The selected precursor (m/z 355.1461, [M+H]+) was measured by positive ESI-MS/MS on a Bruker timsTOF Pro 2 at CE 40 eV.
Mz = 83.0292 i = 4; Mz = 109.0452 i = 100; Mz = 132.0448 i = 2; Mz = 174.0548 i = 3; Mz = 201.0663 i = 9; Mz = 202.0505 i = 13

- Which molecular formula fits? C20H19FN2O3
- Formula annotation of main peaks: 202.0505 C11H8NO3+; 201.0663 C11H9N2O2+; 109.0452 C7H6F+
- Determine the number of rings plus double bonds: 12
- Which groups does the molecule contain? amide; imide; benzene ring; aryl fluoride
- SMILES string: CCN(Cc1ccccc1F)C(=O)c1cccc(N2C(=O)CCC2=O)c1
